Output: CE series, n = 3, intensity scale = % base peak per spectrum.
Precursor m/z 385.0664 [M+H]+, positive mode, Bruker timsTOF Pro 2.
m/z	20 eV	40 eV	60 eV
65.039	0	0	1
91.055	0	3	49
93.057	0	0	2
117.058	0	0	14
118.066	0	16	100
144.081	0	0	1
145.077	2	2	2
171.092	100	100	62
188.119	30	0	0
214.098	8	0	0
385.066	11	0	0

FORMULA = C18H17BrN4O
SMILES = CC(NC(=O)Nc1ccc(Br)cc1)c1nc(-c2ccccc2)c[nH]1
